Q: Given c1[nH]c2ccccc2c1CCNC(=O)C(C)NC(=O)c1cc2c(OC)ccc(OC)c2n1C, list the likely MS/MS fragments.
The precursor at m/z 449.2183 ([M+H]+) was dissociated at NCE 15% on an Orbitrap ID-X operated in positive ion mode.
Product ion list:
144.0810 (36) <C10H10N+>
161.1075 (75) <C10H13N2+>
218.0816 (17) <C12H12NO3+>
218.1180 (6)
261.1234 (8) <C14H17N2O3+>
289.1185 (100) <C15H17N2O4+>
449.2159 (2)
